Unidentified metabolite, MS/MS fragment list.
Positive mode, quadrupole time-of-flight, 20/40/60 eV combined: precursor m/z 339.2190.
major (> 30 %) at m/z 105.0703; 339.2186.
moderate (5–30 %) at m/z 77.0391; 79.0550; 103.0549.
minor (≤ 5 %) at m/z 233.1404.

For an [M+H]+ ion, the uncharged species has mass 339.2190 - 1.0073 = 338.2117 Da.
Elemental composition C20H26N4O (+3.1 ppm, RDBE 10), picked from 23 formulas within 10 ppm.
Fragments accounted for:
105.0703 C8H9+, loss of C12H18N4O
103.0549 C8H7+, loss of C12H20N4O
79.0550 C6H7+, loss of C14H20N4O
77.0391 C6H5+, loss of C14H22N4O; phenyl
Substructure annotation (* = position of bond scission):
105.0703 *Cc1ccccc1C
103.0549 *Cc1ccccc1C
79.0550 *c1ccccc1*
77.0391 *c1ccccc1*
Identified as 1-(4-ethylpyrimidine-5-carbonyl)-4-[(2-methylphenyl)methyl]-1,4-diazepane (C20H26N4O); SMILES: c1(C(=O)N2CCCN(Cc3ccccc3C)CC2)cncnc1CC
